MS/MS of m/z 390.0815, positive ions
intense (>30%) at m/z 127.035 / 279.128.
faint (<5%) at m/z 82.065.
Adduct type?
[M+H]+
State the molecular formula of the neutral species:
C19H14ClF2N3O2
DBE:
13
Present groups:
lactam, benzene ring, aryl fluoride, aryl chloride
Structure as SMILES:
O=C1CC(c2nc(-c3ccccc3Cl)no2)CN1Cc1ccc(F)cc1F
Which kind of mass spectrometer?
Orbitrap ID-X
Which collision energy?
NCE 30
